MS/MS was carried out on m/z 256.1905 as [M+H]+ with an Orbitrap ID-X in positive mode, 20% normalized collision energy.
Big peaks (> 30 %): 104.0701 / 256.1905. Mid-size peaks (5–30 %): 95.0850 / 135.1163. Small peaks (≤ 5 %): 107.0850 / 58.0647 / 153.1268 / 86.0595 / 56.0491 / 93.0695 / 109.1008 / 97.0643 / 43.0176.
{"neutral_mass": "255.1834", "fragments": "135.1163 C10H15+, 107.0850 C8H11+, 104.0701 C4H10NO2+, 95.0850 C7H11+, 58.0647 C3H8N+", "formula": "C14H25NO3", "smiles": "C=C(C)C1CCC(C)(O)C([N+]2([O-])CCOCC2)C1"}
